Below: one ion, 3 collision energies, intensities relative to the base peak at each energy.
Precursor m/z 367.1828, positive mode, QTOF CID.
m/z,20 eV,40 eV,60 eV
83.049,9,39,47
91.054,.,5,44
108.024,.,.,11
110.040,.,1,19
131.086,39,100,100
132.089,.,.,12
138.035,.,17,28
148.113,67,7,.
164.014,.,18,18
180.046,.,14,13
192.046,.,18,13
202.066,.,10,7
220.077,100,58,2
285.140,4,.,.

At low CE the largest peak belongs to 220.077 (C12H11FNO2+); by high CE, 131.086 (C10H11+) is largest.
{"adduct": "[M+H]+", "fragments": "220.077 C12H11FNO2+; 202.066 C12H9FNO+; 192.046 C10H7FNO2+; 180.046 C9H7FNO2+; 164.014 C8H3FNO2+; 148.113 C10H14N+; 138.035 C7H5FNO+; 131.086 C10H11+", "formula": "C22H23FN2O2", "smiles": "CC1CC1C(=O)Nc1ccc(F)cc1C(=O)NC1CCc2ccccc2C1"}
